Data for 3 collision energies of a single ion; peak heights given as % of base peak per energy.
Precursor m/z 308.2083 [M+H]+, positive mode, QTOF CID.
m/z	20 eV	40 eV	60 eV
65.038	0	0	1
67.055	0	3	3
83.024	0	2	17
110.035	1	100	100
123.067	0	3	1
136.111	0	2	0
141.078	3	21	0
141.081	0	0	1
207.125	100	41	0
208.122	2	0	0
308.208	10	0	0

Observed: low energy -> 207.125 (C10H15N4O+) base peak; high energy -> 110.035 (C4H4N3O+) base peak.
{"formula": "C15H25N5O2", "smiles": "COC1CCN(C2CCCC2N(C)C(=O)c2cnn(C)n2)C1"}
